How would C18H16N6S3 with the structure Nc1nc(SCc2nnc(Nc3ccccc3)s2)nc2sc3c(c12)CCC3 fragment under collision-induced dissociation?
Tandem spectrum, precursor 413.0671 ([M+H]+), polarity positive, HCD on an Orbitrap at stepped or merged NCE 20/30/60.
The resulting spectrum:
> 58.995 0.11
> 190.043 0.35 "C9H8N3S+"
> 224.031 1.00 "C9H10N3S2+"
> 413.066 0.16 "C18H17N6S3+"
